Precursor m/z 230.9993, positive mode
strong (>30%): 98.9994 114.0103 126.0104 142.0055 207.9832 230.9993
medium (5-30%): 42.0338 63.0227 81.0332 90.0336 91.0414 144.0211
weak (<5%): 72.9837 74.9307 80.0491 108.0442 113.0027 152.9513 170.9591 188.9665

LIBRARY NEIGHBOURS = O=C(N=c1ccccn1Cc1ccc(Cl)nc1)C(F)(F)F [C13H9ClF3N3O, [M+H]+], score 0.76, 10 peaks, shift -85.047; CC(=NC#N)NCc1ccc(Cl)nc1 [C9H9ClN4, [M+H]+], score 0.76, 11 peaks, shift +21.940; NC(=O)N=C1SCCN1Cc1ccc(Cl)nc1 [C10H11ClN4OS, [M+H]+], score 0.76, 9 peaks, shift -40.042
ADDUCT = [M+H]+
FORMULA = C8H7ClN2O2S
FRAGMENTS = 126.0104 C6H5ClN+, 90.0336 C6H4N+, 42.0338 C2H4N+
SMILES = CC1=NS(=O)(=O)c2cc(Cl)ccc2N1
NAME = diazoxide
INSTRUMENT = Orbitrap ID-X
COLLISION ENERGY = NCE 20/30/60 merged
